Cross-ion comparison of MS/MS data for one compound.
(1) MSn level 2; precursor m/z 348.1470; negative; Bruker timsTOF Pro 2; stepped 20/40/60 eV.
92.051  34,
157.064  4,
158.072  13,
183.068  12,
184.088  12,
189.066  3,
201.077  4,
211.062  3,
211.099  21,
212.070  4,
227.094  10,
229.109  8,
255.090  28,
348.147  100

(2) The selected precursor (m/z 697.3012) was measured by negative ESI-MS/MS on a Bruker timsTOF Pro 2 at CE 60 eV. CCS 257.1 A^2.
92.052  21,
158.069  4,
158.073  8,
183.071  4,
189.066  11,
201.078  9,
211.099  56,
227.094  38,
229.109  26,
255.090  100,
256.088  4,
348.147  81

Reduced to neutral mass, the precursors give 349.1543 from 348.1470 as [M-H]-; 349.1542 from 697.3012 as [2M-H]-.
formula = C19H19N5O2
fragments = from the [2M-H]- precursor, 348.147 C19H18N5O2-; 255.090 C13H11N4O2-; 229.109 C12H13N4O-; 227.094 C12H11N4O-; 211.099 C12H11N4-
name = 2-{[3-(5-methyl-1H-1,2,4-triazol-3-yl)phenyl]formamido}-N-phenylpropanamide
smiles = Cc1nc(-c2cccc(C(=O)NC(C)C(=O)Nc3ccccc3)c2)n[nH]1
